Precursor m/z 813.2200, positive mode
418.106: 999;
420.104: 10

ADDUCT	[2M+Na]+
FORMULA	C20H18ClN5O2
INSTRUMENT	Bruker timsTOF Pro 2
COLLISION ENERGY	20 eV
CCS	277.8
